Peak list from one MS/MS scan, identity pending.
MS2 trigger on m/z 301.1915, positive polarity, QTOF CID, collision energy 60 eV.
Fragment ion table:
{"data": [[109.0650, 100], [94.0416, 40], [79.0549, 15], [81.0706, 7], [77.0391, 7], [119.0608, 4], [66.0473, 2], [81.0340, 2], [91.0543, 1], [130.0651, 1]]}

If [M+H]+ is correct, the neutral compound is 301.1915 - 1.0073 = 300.1842 Da.
17 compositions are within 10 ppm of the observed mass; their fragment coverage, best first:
C18H24N2O2 +1.5 ppm, 100%
C11H24N8S -0.8 ppm, 99%
C16H29O3P -4.0 ppm, 99%
C11H21FN8O +6.6 ppm, 99%
C13H25ClN6 +4.3 ppm, 97%
Spectrum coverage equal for C18H24N2O2 and C11H24N8S. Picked C18H24N2O2, +1.5 ppm, RDBE 8.
Interpreting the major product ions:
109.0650 C7H9O+, loss of C11H16N2O
94.0416 C6H6O+, loss of C12H19N2O
81.0706 C6H9+, loss of C12H16N2O2
79.0549 C6H7+, loss of C12H18N2O2
77.0391 C6H5+, loss of C12H20N2O2; phenyl
Here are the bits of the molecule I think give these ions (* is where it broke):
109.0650 *Cc1ccc(CC)o1
94.0416 *c1ccc(CC)o1
79.0549 *c1ccccc1*
77.0391 *c1ccccc1*
Solution: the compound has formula C18H24N2O2 and SMILES CCc1ccc(CNc2ccccc2N2CCC(O)CC2)o1.
